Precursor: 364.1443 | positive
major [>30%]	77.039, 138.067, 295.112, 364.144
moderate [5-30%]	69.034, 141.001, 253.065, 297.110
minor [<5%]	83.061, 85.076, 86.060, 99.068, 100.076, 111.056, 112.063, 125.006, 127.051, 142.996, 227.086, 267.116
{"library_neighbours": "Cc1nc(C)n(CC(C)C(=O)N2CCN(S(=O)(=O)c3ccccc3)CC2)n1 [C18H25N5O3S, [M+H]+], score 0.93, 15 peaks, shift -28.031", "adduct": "[M+H]+", "formula": "C16H21N5O3S", "precursor_ion": "C16H22N5O3S+", "fragments": "295.112 C14H19N2O3S+; 253.065 C11H13N2O3S+; 141.001 C6H5O2S+; 138.067 C6H8N3O+; 77.039 C6H5+", "smiles": "n1cncn1CC(C)C(=O)N1CCN(S(=O)(=O)c2ccccc2)CC1", "instrument": "Bruker timsTOF Pro 2", "collision_energy": "20/40/60 eV combined", "ccs": "174.1"}
